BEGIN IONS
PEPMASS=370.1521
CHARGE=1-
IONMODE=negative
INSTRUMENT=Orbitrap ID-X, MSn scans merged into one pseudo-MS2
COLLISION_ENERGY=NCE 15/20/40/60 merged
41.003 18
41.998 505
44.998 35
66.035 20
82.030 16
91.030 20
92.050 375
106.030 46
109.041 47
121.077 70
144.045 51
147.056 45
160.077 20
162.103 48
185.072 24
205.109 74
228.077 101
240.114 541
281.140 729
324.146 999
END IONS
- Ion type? [M+HCOO]-
- MolecularFormula: C17H19N5O2
- SMILES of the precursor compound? C1(c2cn(C)nc2C)NC(=O)NC(C)=C1C(=O)Nc1ccccc1
